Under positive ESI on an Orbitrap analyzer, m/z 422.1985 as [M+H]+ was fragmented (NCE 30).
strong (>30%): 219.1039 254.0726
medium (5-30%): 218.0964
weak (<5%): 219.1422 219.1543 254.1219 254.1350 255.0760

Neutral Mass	421.1921
Candidate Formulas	C12H29F2N7O5S (-1.6 ppm), C25H28ClN3O (-2.1 ppm), C22H28FNO6 (+2.7 ppm), C17H35Cl2F2N3S (+3.7 ppm); 56 CHNOPSFCl formulas within 5 ppm
Formula	C25H28ClN3O
Fragments	254.0726 C16H13ClN+, 219.1039 C16H13N+, 218.0964 C16H12N+
Smiles	O=C(NC1CC1)C1CCN(Cc2cc3ccccc3n2Cc2cccc(Cl)c2)CC1
Name	1-({1-[(3-CHLOROPHENYL)METHYL]-1H-INDOL-2-YL}METHYL)-N-CYCLOPROPYLPIPERIDINE-4-CARBOXAMIDE
